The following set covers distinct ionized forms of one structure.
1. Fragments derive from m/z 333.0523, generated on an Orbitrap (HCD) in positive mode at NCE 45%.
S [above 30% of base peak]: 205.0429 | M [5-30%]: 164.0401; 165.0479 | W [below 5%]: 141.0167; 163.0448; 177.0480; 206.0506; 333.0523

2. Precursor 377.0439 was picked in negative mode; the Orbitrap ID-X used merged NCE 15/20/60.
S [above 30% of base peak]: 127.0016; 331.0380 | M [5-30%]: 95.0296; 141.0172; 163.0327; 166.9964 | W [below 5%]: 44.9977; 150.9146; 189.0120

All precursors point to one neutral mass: 332.0450 from 333.0523 as [M+H]+, 332.0457 from 377.0439 as [M+HCOO]-.
Neutral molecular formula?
C16H13FN2OS2
Fragmentation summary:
from the [M+H]+ precursor, 205.0429 C10H9N2OS+; 165.0479 C8H9N2S+; 164.0401 C8H8N2S+; 141.0167 C7H6FS+
Inferred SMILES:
c1cc(SCC(=O)Nc2ccc3sc(C)nc3c2)ccc1F
